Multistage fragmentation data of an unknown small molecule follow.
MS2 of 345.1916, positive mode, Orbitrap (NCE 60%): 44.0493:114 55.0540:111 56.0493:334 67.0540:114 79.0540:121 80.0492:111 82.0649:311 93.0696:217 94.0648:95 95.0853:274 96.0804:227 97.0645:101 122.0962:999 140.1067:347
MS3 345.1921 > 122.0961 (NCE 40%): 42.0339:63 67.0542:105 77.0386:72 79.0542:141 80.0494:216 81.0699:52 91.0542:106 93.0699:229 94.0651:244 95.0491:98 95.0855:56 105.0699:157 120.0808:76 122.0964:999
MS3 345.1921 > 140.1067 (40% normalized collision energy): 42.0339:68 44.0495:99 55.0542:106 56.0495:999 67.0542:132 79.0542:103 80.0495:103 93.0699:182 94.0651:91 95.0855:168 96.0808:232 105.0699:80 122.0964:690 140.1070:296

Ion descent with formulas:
C18H25N4O3+ -(C10H13N3O3)-> C8H12N+
C18H25N4O3+ -(C10H11N3O2)-> C8H14NO+
ADDUCT	[M+H]+
FORMULA	C18H24N4O3
SMILES	CC1(c2cccc(NC(=O)CCC3CCNCC3)c2)NC(=O)NC1=O
